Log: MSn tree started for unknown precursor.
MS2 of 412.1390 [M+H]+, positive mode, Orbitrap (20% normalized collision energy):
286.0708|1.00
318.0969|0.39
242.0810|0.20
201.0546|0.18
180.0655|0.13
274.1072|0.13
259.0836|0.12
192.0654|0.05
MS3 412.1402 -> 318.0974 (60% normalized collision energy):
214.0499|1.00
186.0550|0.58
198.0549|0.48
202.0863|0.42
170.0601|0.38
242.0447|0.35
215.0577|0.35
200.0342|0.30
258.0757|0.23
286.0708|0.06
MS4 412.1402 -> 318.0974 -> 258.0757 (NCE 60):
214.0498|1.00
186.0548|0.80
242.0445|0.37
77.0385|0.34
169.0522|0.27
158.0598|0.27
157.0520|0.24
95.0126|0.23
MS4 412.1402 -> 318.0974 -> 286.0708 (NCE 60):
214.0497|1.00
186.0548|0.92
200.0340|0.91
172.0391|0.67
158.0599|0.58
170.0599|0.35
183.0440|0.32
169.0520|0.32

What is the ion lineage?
C22H22NO7+ -(C6H6O)-> C16H16NO6+ -(C2H4O2)-> C14H12NO4+
C22H22NO7+ -(C6H6O)-> C16H16NO6+ -(CH4O)-> C15H12NO5+
1. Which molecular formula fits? C22H21NO7
2. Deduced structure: COC(=O)c1cc(OC)c(OC)cc1NC(=O)c1ccoc1COc1ccccc1
